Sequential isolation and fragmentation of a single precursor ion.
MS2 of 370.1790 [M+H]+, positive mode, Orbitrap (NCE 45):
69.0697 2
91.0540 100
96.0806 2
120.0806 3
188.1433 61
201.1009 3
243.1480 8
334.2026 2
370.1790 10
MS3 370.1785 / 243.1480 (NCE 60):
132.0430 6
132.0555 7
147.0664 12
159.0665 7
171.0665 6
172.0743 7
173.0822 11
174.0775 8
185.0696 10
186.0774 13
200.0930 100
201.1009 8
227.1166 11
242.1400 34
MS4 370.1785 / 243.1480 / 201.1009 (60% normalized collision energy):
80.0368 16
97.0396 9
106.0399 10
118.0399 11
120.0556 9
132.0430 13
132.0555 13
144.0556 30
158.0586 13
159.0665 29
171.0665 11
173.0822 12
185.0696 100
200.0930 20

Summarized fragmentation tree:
C20H25ClN5+, minus C7H8Cl gives C13H17N5+, minus C3H6 gives C10H11N5+
Formula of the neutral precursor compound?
C20H24ClN5
Canonical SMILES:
c1(N(C)C2CN(Cc3ccccc3)CCC2C)nc(Cl)nc2[nH]ccc12
So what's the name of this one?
N-((3S,4S)-1-benzyl-4-methylpiperidin-3-yl)-2-chloro-N-methyl-7H-pyrrolo[2,3-d]pyrimidin-4-amine
